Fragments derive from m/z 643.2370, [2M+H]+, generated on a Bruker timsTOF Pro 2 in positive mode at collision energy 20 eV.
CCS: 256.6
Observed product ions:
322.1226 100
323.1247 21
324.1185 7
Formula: C15H19N3O3S
